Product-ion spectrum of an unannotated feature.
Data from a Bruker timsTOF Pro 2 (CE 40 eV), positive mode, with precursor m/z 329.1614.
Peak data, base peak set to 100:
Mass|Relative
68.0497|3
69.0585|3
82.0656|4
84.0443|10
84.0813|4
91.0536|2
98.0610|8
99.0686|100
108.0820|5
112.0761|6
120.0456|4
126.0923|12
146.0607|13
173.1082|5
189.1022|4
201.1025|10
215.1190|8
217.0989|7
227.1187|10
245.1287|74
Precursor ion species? [M+H]+. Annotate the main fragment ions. 245.1287 C14H17N2O2+; 201.1025 C12H13N2O+; 146.0607 C9H8NO+; 126.0923 C7H12NO+; 84.0443 C4H6NO+. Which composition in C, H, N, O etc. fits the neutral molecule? C17H20N4O3. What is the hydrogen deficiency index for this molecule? 10. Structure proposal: Cc1noc(C2C(C)OCCN2CCOc2ccccc2C#N)n1.
